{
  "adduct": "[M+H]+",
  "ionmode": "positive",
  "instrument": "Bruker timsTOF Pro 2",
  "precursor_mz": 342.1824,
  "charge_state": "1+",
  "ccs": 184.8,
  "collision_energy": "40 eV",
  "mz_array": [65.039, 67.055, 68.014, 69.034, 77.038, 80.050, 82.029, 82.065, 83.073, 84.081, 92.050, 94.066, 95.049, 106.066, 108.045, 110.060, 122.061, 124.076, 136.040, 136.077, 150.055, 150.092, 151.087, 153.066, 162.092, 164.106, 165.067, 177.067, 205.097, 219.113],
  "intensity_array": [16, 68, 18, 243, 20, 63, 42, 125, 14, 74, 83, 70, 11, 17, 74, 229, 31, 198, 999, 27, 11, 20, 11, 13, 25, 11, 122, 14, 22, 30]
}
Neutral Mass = 341.1739
Precursor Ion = C19H24N3O3+
Formula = C19H23N3O3
Rdbe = 10
Smiles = COc1cccc(NC2CCN(C(=O)c3cc(C4CC4)on3)CC2)c1
